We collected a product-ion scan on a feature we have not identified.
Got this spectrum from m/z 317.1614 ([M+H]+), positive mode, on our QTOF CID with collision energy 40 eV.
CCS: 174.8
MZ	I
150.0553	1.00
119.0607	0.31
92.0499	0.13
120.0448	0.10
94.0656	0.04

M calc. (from [M+H]+): 317.1614 - 1.0073 = 316.1541 Da
My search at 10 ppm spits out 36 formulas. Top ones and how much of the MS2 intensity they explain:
C9H20N10OS -0.3 ppm, 100%
C13H21FN4O4 -1.8 ppm, 100%
C16H20N4O3 +1.8 ppm, 100%
C14H25N2O4P -3.4 ppm, 100%
Fragment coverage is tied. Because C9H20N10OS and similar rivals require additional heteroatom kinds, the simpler C16H20N4O3 is chosen (+1.8 ppm; RDBE 9).
Proposed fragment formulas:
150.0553 C8H8NO2+, loss of C8H13N3O
120.0448 C7H6NO+, loss of C9H15N3O2
119.0607 C7H7N2+, loss of C9H14N2O3
94.0656 C6H8N+, loss of C10H13N3O3
92.0499 C6H6N+, loss of C10H15N3O3
Likely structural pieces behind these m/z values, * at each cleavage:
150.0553 *C(=O)c1ccc(C)nc1OC
120.0448 *c1ccc(C)nc1OC
94.0656 *c1ccc(C)nc1*
92.0499 *c1ccc(C)nc1*
The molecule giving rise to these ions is COc1nc(C)ccc1C(=O)N1CC(OC)CC1c1ncc[nH]1 (C16H20N4O3).
Isomers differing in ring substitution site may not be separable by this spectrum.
